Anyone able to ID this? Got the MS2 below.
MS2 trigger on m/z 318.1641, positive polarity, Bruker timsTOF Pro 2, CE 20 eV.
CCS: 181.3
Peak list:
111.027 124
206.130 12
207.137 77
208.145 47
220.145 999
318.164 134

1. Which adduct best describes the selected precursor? [M+H]+
2. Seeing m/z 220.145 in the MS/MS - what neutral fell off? C5H6S
3. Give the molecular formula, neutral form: C17H23N3OS
4. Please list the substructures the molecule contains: alcohol; pyridine; piperidine; thiophene
5. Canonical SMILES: Cc1ccc(CNc2ccc(N3CCC(CO)CC3)cn2)s1
